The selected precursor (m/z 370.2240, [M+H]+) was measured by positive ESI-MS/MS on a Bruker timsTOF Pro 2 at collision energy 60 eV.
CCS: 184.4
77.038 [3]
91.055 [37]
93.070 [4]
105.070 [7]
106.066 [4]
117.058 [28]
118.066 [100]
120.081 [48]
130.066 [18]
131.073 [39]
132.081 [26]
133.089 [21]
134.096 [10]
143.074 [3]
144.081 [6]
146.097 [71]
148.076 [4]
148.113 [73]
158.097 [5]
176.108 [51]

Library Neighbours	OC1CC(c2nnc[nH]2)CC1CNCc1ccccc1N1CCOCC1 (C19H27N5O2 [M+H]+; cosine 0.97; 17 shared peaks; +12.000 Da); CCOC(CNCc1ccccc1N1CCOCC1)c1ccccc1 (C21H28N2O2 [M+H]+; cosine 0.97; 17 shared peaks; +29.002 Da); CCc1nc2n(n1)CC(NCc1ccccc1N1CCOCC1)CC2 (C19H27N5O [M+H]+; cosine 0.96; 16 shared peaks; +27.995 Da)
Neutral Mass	369.2165
Formula	C20H27N5O2
Fragments	176.108 C11H14NO+, 148.113 C10H14N+, 146.097 C10H12N+, 120.081 C8H10N+, 118.066 C8H8N+
Smiles	C1c2c(C(N)=O)cnn2CCC1CNCc1ccccc1N1CCOCC1
